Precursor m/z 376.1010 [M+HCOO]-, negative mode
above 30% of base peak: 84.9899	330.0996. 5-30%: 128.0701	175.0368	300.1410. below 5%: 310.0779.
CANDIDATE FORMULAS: C15H16F3NO4 (-1.0 ppm), C10H22NO9P (-1.3 ppm), C9H17F3N5O3P (+2.1 ppm), C16H17F4NS (+3.1 ppm), C21H14FNO2 (+5.9 ppm); 64 CHNOPSFCl formulas within 10 ppm
FORMULA: C15H16F3NO4
GROUPS: amide, alcohol, benzene ring, trifluoromethyl
SMILES: O=C(C1CC1c1ccccc1OC(F)(F)F)N1CC(O)(CO)C1
INSTRUMENT: Bruker timsTOF Pro 2
COLLISION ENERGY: 20/40/60 eV combined
CCS: 184.4
